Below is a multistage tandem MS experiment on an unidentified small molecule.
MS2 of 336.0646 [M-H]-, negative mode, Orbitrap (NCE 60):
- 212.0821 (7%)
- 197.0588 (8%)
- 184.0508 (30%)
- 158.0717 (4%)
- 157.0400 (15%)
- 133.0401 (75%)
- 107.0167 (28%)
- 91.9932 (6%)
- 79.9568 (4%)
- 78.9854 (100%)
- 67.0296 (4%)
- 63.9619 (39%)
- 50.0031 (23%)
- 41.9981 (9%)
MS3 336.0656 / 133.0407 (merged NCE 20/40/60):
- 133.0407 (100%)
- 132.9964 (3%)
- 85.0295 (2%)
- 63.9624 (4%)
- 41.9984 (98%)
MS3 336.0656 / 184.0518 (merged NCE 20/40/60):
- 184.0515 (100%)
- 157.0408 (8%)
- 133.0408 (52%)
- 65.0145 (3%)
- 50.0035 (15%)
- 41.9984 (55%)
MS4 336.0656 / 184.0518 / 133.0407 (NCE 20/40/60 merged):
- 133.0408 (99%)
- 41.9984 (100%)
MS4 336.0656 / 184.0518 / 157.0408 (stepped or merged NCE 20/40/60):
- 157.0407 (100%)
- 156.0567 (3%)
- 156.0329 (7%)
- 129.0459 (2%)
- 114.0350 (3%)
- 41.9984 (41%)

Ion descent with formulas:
C14H14N3O5S-, minus C4H8O4S gives C10H6N3O-, minus C3HN gives C7H5N2O-
C14H14N3O5S-, minus C4H8O4S gives C10H6N3O-, minus CHN gives C9H5N2O-
formula	C14H15N3O5S
smiles	CC(C(=O)Nc1cccc(-n2ccc(C(=O)O)n2)c1)S(C)(=O)=O
